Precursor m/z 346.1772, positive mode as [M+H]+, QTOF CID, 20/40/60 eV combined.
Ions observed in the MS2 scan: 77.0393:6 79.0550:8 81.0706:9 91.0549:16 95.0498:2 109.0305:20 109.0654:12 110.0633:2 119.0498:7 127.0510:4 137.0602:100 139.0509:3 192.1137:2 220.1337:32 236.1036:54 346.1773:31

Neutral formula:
C18H23N3O4
Please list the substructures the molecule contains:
carboxylic acid; amide; piperidine; furan; pyrazole
Inferred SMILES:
O=C(c1occc1C(C)C)N1CCC(n2ncc(C(=O)O)c2C)CC1
